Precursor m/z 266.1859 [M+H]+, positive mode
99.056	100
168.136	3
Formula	C14H23N3O2
Precursor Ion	C14H24N3O2+
Smiles	CC1CCCC(CCNC(=O)NCc2ccon2)C1
Instrument	Bruker timsTOF Pro 2
Collision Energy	20 eV
Ccs	244.0
